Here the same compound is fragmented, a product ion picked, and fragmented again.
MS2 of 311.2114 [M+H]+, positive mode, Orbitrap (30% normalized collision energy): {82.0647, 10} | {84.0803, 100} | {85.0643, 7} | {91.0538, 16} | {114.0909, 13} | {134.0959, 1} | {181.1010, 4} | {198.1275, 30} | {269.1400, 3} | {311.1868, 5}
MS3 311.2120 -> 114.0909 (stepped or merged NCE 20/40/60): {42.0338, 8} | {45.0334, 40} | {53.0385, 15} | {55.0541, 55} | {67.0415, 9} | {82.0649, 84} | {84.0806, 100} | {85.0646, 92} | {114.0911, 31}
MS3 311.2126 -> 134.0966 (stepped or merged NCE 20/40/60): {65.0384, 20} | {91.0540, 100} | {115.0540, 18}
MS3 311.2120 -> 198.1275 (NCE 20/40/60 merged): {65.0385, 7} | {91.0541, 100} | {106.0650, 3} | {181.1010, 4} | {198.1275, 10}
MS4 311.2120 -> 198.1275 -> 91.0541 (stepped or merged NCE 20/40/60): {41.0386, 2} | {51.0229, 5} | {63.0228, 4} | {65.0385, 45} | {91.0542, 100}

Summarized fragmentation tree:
C20H27N2O+ -(C14H15N)-> C6H12NO+
C20H27N2O+ -(C11H15NO)-> C9H12N+
C20H27N2O+ -(C6H11NO)-> C14H16N+ -(C7H9N)-> C7H7+
{"formula": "C20H26N2O", "smiles": "COC1CNCCC1N(Cc1ccccc1)Cc1ccccc1"}
